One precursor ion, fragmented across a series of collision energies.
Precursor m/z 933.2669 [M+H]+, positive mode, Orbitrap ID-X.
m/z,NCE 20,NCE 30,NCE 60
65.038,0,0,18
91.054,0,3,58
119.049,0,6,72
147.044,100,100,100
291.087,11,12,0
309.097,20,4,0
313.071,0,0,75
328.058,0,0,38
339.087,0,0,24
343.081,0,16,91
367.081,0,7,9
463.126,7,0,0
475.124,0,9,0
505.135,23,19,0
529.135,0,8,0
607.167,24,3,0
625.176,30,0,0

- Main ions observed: 343.081 C18H15O7+; 339.087 C19H15O6+; 328.058 C17H12O7+; 313.071 C17H13O6+; 147.044 C9H7O2+; 119.049 C8H7O+; 91.054 C7H7+; 65.038 C5H5+
- MolecularFormula: C43H48O23
- Likely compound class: Flavonoid glycosides
- Elucidated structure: COc1cc(-c2cc(=O)c3c(O)c(C4OC(CO)C(O)C(OC5OC(CO)C(O)C(O)C5OC5OC(CO)C(O)C(O)C5O)C4OC(=O)C=Cc4ccc(O)cc4)c(O)cc3o2)ccc1O
